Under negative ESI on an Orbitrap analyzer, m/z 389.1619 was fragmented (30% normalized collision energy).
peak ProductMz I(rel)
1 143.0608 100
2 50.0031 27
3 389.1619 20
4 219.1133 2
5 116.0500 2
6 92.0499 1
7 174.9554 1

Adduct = [M-H]-
Neutral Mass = 390.1692
Fragments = 143.0608 C9H7N2-, 50.0031 C3N-
Formula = C22H22N4O3
Smiles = Cc1c(NC(=O)c2cnn(-c3ccccc3)c2)cccc1C(=O)N1CCOCC1
